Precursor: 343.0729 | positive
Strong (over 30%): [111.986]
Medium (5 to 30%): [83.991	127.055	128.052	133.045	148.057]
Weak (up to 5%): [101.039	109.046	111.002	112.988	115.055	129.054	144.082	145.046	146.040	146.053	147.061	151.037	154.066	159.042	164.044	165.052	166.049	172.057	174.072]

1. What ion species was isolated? [M+H]+
2. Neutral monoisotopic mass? 342.0650
3. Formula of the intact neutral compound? C15H13F3N2O2S
4. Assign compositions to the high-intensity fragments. 159.042 C8H6F3+, 133.045 C9H6F+
5. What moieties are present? amide, benzene ring, morpholine, thiazole, trifluoromethyl
6. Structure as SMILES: O=C(c1cscn1)N1CCOC(c2ccccc2C(F)(F)F)C1
7. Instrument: Bruker timsTOF Pro 2
8. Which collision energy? 60 eV
9. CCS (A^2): 167.5
